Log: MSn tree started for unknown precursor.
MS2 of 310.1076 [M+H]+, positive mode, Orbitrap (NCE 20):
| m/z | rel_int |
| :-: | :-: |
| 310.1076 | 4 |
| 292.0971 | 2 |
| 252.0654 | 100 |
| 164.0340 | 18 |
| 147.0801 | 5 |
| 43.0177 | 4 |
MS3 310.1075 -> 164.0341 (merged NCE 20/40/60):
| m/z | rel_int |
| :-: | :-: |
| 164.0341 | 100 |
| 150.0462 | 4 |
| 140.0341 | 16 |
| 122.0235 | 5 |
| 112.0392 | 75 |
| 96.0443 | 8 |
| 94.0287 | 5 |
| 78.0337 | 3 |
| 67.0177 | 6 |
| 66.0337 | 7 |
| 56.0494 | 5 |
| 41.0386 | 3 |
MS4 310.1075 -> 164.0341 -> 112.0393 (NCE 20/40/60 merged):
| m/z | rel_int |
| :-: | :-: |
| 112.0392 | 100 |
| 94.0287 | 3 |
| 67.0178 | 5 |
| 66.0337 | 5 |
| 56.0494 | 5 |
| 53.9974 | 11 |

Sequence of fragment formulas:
C18H16NO4+ -(C10H10O)-> C8H6NO3+ -(C3O)-> C5H6NO2+
Which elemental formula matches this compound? C18H15NO4
Proposed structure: CC(=O)CC(c1ccccc1)c1c(O)c2ncccc2oc1=O
